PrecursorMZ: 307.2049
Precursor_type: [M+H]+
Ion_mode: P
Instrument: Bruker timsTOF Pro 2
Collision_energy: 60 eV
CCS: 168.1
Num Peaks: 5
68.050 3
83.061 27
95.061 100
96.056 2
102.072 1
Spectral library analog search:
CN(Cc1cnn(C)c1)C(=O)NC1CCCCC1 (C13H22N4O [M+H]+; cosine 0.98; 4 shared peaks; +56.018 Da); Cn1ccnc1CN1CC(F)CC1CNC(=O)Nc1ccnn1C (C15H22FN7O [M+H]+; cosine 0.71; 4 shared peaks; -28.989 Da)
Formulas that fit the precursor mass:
C22H26O (-2.4 ppm), C15H23FN6 (+2.6 ppm), C16H31ClO3 (+4.7 ppm), C12H27FN6S (-8.4 ppm); 13 CHNOPSFCl formulas within 10 ppm
State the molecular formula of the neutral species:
C15H23FN6
Top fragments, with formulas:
95.061 C5H7N2+, 83.061 C4H7N2+, 68.050 C4H6N+
SMILES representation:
Cn1cncc1CNCC1CC(F)CN1Cc1ccnn1C
